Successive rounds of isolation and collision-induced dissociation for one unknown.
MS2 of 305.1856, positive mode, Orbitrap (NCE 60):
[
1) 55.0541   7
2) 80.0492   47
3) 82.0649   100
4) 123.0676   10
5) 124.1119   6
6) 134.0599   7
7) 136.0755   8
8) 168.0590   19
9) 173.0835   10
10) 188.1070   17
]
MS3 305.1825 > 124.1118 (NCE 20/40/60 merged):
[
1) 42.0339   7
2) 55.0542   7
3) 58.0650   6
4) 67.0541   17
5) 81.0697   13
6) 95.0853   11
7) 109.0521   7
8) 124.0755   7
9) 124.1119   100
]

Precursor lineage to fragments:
C17H25N2O3+ -(C9H11NO3)-> C8H14N+
Q: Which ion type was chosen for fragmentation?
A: [M+H]+
Q: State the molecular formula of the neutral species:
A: C17H24N2O3
Q: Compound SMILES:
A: COc1ccccc1N1CC2CC1CN2C(=O)OC(C)(C)C
